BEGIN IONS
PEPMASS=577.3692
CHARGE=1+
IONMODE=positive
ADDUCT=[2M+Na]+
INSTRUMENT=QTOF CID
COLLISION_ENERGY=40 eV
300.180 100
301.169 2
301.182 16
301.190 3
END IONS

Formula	C14H23N5O
Fragments	300.180 C14H23N5NaO+
